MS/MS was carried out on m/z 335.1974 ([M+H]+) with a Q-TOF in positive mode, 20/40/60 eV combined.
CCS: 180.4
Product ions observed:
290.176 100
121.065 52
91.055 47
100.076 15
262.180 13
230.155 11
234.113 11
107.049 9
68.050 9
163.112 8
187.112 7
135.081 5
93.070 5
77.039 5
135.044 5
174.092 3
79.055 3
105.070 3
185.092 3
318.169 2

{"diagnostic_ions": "77.039 = phenyl", "formula": "C18H26N2O4", "smiles": "O=C(N)C1CC(OC)CN1C(=O)COc1ccccc1C(C)(C)C"}
